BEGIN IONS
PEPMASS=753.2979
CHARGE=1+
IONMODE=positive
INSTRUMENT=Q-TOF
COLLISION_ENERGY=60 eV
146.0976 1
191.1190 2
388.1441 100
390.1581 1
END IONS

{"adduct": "[2M+Na]+", "formula": "C21H20FN3O2", "rdbe": "13", "smiles": "O=C(Cc1c[nH]c2ccc(F)cc12)NC1CCCN(c2ccccc2)C1=O"}
